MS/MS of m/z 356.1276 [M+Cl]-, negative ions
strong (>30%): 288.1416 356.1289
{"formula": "C17H23NO5", "instrument": "Orbitrap ID-X", "collision_energy": "20% (normalized)"}
